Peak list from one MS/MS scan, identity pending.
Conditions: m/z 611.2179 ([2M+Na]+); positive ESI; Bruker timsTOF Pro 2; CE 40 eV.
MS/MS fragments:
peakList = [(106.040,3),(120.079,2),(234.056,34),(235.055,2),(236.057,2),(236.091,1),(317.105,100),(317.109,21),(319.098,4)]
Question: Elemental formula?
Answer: C13H18N4O2S
Question: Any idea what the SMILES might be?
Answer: Cc1ccc(C)c(S(=O)(=O)NC(C)c2nncn2C)c1
